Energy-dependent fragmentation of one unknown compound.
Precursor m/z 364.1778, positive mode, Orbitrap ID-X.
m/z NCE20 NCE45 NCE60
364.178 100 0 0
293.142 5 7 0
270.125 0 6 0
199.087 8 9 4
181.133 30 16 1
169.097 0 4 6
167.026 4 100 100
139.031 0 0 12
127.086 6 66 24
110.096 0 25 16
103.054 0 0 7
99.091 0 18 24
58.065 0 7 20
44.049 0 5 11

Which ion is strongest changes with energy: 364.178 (C19H27ClN3O2+) at the low end, 167.026 (C9H8ClO+) at the high end.
{"adduct": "[M+H]+", "fragments": "181.133 C10H17N2O+, 167.026 C9H8ClO+, 139.031 C8H8Cl+, 127.086 C6H11N2O+, 110.096 C7H12N+, 99.091 C5H11N2+, 58.065 C3H8N+, 44.049 C2H6N+", "formula": "C19H26ClN3O2", "smiles": "Cc1cc(Cl)c(C(=O)NC2CCN(C3CCN(C)C3=O)CC2)cc1C"}
